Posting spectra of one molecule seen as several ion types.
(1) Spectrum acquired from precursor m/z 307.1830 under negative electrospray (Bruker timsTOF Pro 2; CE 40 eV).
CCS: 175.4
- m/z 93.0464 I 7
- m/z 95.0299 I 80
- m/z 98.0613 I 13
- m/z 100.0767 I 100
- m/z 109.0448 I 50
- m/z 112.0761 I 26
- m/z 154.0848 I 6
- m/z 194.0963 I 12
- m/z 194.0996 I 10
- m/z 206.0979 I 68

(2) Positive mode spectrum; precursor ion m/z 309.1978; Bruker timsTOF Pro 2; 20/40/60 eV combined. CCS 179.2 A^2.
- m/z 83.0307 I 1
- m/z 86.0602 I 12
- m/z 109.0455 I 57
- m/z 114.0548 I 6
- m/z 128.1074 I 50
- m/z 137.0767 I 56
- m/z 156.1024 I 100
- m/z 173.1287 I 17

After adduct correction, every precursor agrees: 308.1903 from 307.1830 as [M-H]-, 308.1905 from 309.1978 as [M+H]+.
formula: C17H25FN2O2
fragments: from the [M-H]- precursor, 194.0996 C11H13FNO-; 112.0761 C6H10NO-; 100.0767 C5H10NO-; 98.0613 C5H8NO-; 95.0299 C6H4F-
smiles: CCCNC(=O)CCCC(=O)NC(C)(C)c1ccc(F)cc1
